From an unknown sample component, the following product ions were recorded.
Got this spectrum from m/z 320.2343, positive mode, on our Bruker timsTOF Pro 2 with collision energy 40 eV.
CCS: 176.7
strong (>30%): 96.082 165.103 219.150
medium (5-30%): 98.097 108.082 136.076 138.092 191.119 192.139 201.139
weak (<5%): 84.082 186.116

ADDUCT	[M+H]+
FORMULA	C18H29N3O2
GROUPS	tertiary amine; piperidine; morpholine
SMILES	CC1COCCN1C1CCN(Cc2noc3c2CCCC3)CC1
